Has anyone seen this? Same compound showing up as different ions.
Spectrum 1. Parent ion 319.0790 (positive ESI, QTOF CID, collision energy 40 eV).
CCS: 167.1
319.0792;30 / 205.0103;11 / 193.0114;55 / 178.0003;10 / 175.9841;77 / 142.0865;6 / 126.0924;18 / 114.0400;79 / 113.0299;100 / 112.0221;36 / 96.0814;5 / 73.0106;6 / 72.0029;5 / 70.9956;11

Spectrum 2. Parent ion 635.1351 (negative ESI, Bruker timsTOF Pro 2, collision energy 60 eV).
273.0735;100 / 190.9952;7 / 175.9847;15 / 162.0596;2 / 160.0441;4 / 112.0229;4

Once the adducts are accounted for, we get 318.0717 from 319.0790 as [M+H]+, 318.0712 from 635.1351 as [2M-H]-.
Suggest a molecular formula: C12H18N2O4S2. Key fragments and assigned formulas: from the [2M-H]- precursor, 273.0735 C11H17N2O2S2-; 190.9952 C5H7N2O2S2-; 175.9847 C5H6NO2S2-; 160.0441 C6H10NO2S-; 112.0229 C5H6NS-. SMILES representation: CCC1C(C(=O)O)CCN1S(=O)(=O)c1sc(C)nc1C.
